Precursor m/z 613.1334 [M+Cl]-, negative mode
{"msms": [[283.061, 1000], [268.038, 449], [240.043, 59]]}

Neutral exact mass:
578.1636
Anyone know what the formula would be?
C27H30O14
Can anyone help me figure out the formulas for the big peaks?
283.061 C16H11O5-, 268.038 C15H8O5-, 240.043 C14H8O4-
rdbe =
13
Assign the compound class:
Isoflavonoids
Structure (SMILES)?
o1cc(-c2ccc(O)cc2)c(=O)c2cc(OC)c(OC3OC(COC4OCC(O)C(O)C4O)C(O)C(O)C3O)cc12
What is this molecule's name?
6''-O-xylosyl-glycitin
Instrument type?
Orbitrap ID-X
CE:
merged NCE 20/30/60
